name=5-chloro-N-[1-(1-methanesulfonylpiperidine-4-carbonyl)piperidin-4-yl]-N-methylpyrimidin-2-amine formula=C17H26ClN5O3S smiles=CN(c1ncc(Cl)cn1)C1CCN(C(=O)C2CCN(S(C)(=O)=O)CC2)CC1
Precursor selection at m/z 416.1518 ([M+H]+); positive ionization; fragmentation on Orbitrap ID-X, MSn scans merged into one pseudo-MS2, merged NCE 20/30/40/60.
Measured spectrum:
0-5%: 78.9848 156.0322
5-30%: 227.1060 56.0494 208.0640 55.0542 68.0494 82.0650 83.0728 144.0322
30-100%: 84.0807 416.1519 162.0583 108.0113 190.0532 273.1270
